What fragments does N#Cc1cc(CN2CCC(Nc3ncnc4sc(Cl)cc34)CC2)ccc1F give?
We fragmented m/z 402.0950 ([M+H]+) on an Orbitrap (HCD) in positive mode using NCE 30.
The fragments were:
dominant (above 30% of base peak): 217.114
intermediate (5-30%): 134.040 252.036
minor (below 5%): 163.067 185.989 402.096
